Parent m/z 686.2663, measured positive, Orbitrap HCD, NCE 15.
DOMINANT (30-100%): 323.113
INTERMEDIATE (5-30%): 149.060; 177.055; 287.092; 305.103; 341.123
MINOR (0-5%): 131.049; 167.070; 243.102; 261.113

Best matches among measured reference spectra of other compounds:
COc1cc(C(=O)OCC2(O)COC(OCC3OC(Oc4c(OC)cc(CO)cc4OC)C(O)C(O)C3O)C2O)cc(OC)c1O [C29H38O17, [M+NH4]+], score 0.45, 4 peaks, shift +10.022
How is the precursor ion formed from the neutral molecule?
[M+NH4]+
So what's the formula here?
C31H40O16
MS2 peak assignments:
341.123 C16H21O8+; 323.113 C16H19O7+; 305.103 C16H17O6+; 287.092 C16H15O5+; 261.113 C15H17O4+; 177.055 C10H9O3+; 149.060 C9H9O2+; 131.049 C9H7O+
Deduced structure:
COc1ccc(C=CC(=O)OC2C(C)OC(OC3C=C(CO)C4C(OC5OC(CO)C(O)C(O)C5O)OC=CC34)C(O)C2O)cc1O
What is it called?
Scropheanoside I
